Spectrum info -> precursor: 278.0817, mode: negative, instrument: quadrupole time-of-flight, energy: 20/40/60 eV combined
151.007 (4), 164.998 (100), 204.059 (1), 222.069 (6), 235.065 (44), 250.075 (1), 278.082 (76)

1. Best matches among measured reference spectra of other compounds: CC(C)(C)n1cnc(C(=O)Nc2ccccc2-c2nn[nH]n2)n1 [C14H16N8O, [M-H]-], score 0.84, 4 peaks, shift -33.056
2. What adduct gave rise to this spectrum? [M-H]-
3. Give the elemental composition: C12H14ClN5O
4. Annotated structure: CCC(C)C(=O)Nc1cc(Cl)ccc1-c1nnn[nH]1
